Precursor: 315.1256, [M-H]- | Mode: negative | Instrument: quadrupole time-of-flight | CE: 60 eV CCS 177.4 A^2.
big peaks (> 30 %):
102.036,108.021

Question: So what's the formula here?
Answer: C19H16N4O
Question: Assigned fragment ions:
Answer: 108.021 C4H2N3O-; 102.036 C7H4N-
Question: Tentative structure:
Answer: N#Cc1ccc(C(=O)Nc2ccnn2CCc2ccccc2)cc1
